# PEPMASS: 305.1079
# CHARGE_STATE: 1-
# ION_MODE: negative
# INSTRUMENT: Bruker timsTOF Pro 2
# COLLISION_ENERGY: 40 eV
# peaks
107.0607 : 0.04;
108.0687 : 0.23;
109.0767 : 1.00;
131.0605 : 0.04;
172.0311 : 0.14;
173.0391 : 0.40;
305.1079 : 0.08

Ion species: [M-H]-. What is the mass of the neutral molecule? 306.1150. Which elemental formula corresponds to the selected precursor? C14H17N4O2S-. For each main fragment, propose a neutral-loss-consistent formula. 173.0391 C6H9N2O2S-, 172.0311 C6H8N2O2S-, 109.0767 C6H9N2-, 108.0687 C6H8N2-, 107.0607 C6H7N2-. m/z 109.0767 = C6H9N2-. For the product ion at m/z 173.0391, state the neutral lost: C8H8N2. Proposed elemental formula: C14H18N4O2S. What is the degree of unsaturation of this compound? 8. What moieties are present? aniline nitrogen; sulfonamide; pyridine; pyrazole. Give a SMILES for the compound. Cc1nn(C)c(C)c1S(=O)(=O)Nc1cccnc1C1CC1.
